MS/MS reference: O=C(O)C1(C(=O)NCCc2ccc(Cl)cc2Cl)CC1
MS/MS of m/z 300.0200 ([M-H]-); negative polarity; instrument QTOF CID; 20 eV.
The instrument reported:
{"msms": [[84.0460,53],[128.0347,3],[158.9772,65],[256.0305,2],[300.0210,100]]}
